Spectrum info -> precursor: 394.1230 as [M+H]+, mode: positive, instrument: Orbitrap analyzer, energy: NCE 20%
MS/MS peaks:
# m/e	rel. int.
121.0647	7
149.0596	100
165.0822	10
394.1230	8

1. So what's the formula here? C18H20FN3O4S
2. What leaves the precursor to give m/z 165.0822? C9H11NO4S
3. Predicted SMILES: CCOc1ccccc1C(=O)NCCN1c2cc(F)ccc2N(C)S1(=O)=O
